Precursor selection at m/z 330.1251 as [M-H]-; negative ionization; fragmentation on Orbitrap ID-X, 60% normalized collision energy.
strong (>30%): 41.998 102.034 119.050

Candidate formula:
C20H17N3O2
Peak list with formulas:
119.050 C8H7O-, 102.034 C7H4N-, 41.998 CNO-
Loss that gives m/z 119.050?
C12H9N3O
Can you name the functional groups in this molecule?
amide; nitrile; benzene ring
Output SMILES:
Cc1oc(-c2ccccc2)nc1CCNC(=O)c1cccc(C#N)c1
